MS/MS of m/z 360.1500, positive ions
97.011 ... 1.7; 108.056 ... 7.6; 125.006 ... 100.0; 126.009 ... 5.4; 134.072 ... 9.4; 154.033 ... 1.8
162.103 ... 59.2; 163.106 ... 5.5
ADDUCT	[M+H]+
FORMULA	C17H21N5O2S
FRAGMENTS	162.103 C9H12N3+, 134.072 C7H8N3+, 125.006 C6H5OS+, 108.056 C5H6N3+
GROUPS	amide; piperidine; thiophene; pyrimidine
SMILES	Cc1ccc(C(=O)NCC(=O)NC2CCCN(c3ncccn3)C2)s1
INSTRUMENT	Bruker timsTOF Pro 2
COLLISION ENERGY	40 eV
CCS	178.4
